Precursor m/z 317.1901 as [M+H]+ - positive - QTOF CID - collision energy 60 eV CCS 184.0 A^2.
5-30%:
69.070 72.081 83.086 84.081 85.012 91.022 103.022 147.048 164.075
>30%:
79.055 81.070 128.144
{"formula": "C15H28N2O3S", "smiles": "CC(C)(C)CC1CC1NC(=O)NC1CCC(C)S(=O)(=O)C1"}
